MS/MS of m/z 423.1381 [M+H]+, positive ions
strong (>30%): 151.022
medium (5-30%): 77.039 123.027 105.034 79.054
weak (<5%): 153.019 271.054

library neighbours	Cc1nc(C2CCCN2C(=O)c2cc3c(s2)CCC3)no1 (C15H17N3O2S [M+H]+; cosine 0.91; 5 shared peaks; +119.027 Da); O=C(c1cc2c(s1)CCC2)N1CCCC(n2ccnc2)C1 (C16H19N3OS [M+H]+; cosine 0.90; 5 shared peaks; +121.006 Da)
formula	C23H22N2O4S
fragments	151.022 C8H7OS+; 123.027 C7H7S+; 77.039 C6H5+
diagnostic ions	105.034 = benzoyl, 77.039 = phenyl
smiles	COc1cc(NC(=O)c2cc3c(s2)CCC3)c(OC)cc1NC(=O)c1ccccc1
name	N-(4-benzamido-2,5-dimethoxyphenyl)-4H,5H,6H-cyclopenta[b]thiophene-2-carboxamide
instrument	Bruker timsTOF Pro 2
collision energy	60 eV
ccs	212.9
